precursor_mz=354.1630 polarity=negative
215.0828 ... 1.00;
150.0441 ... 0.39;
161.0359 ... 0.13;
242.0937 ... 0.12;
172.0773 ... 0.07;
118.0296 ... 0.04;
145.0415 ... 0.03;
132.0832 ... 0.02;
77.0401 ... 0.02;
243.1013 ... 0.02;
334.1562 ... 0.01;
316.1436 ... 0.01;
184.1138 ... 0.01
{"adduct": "[M-H]-", "neutral_mass": "355.1696", "candidate_formulas": "C13H22FN9S (0.0 ppm), C20H22FN3O2 (+1.9 ppm), C16H31Cl2NO3 (+6.1 ppm); 49 CHNOPSFCl formulas within 10 ppm", "formula": "C20H22FN3O2", "precursor_ion": "C20H21FN3O2-", "smiles": "NC(=O)c1ccc(F)c(NC(=O)C2CCCN(Cc3ccccc3)C2)c1", "instrument": "Bruker timsTOF Pro 2", "collision_energy": "40 eV", "ccs": "194.3"}
